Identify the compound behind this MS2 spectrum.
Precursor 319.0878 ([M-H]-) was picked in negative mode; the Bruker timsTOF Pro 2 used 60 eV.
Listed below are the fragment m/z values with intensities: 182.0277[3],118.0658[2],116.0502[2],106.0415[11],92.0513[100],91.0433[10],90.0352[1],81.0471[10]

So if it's [M-H]-, the molecule itself is 319.0878 + 1.0073 = 320.0951 Da.
With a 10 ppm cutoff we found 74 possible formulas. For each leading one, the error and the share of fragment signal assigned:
C14H14ClFN6 -0.5 ppm, 100%
C12H10F2N8O +1.6 ppm, 100%
C9H11F3N8O2 -2.0 ppm, 100%
C14H16N4O3S +2.4 ppm, 100%
Equally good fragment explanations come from C14H16N4O3S and C14H14ClFN6. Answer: C14H16N4O3S, with +2.4 ppm error and RDBE 9.
Product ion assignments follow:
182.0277 C8H8NO2S-, loss of C6H7N3O
106.0415 C5H4N3-, loss of C9H11NO3S
92.0513 C6H6N-, loss of C8H9N3O3S
91.0433 C6H5N-, loss of C8H10N3O3S
81.0471 C4H5N2-, loss of C10H10N2O3S
Hence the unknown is Cc1cc(C(=O)N2CC(S(=O)(=O)Nc3ccccc3)C2)[nH]n1, corresponding to C14H16N4O3S.
